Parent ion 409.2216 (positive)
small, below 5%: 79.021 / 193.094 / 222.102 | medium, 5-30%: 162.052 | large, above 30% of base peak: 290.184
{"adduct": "[M+Na]+", "neutral_mass": "386.2318", "candidate_formulas": "C21H30N4O3 (+1.5 ppm), C11H31FN10O2S (-3.2 ppm), C16H30F4N4O2 (+4.9 ppm); 28 CHNOPSFCl formulas within 5 ppm", "formula": "C21H30N4O3", "fragments": "290.184 C14H25N3NaO2+; 193.094 C8H14N2NaO2+; 162.052 C7H9NNaO2+", "smiles": "CN(CC1CCN(C(=O)Nc2ccccc2)CC1)C(=O)CCN1CCCC1=O", "instrument": "Orbitrap ID-X", "collision_energy": "NCE 45%"}
